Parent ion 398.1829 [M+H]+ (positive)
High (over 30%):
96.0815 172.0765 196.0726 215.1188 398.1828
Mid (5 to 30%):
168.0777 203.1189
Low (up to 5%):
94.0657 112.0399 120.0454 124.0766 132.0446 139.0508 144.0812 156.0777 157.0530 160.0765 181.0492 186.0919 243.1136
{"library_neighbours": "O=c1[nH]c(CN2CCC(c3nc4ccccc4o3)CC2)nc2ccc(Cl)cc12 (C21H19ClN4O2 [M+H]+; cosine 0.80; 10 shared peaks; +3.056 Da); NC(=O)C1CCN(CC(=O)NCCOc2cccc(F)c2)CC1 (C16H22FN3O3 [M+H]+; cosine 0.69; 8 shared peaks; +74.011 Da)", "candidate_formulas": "C20H23N5O4 (+1.6 ppm), C19H28ClN3O4 (-3.0 ppm), C10H24F5N9S (-9.9 ppm); 88 CHNOPSFCl formulas within 10 ppm", "formula": "C20H23N5O4", "precursor_ion": "C20H24N5O4+", "smiles": "C1CN(CC(=O)Nc2nc(OC)cc(OC)n2)CCC1c1nc2ccccc2o1", "instrument": "Bruker timsTOF Pro 2", "collision_energy": "stepped 20/40/60 eV", "ccs": "196.4"}
